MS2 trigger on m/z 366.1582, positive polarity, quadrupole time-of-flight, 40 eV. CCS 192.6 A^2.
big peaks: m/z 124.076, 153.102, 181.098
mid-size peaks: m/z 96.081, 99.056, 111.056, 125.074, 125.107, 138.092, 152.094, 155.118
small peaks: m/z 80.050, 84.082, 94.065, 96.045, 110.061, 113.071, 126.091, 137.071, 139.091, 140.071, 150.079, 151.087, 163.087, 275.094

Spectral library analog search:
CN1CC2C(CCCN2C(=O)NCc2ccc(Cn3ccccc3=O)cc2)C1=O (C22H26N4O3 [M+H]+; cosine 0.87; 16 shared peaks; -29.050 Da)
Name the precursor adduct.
[M+H]+
Exact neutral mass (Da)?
365.1506
Formula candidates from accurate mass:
C18H24ClN3O3 (+0.8 ppm), C16H20FN5O4 (+2.7 ppm), C11H18F3N9O2 (-7.2 ppm); 71 CHNOPSFCl formulas within 10 ppm
Provide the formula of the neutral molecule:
C18H24ClN3O3
Which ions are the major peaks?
181.098 C9H13N2O2+; 155.118 C8H15N2O+; 153.102 C8H13N2O+; 138.092 C8H12NO+; 124.076 C7H10NO+; 111.056 C5H7N2O+; 99.056 C4H7N2O+; 96.081 C6H10N+
In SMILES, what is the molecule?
COC(CNC(=O)N1CCCC2C(=O)N(C)CC21)c1ccc(Cl)cc1
